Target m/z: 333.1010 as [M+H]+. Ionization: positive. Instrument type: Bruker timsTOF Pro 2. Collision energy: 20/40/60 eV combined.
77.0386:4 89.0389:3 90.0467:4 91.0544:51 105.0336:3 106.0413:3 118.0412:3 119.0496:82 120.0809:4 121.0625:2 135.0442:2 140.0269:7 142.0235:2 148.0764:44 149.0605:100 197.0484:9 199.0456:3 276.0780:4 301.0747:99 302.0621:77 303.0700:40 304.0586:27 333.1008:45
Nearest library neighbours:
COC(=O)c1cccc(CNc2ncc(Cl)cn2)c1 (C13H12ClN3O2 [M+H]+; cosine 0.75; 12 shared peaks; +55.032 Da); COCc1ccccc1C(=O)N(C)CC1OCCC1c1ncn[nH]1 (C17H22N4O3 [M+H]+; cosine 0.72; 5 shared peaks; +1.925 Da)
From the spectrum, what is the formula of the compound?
C17H17ClN2O3
Q: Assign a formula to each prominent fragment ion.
301.0747 C16H14ClN2O2+; 149.0605 C9H9O2+; 148.0764 C9H10NO+; 119.0496 C8H7O+; 91.0544 C7H7+
Which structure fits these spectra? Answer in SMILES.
CNC(=O)c1ccc(NCc2cccc(C(=O)OC)c2)cc1Cl
Give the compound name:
methyl 3-({[3-chloro-4-(methylcarbamoyl)phenyl]amino}methyl)benzoate
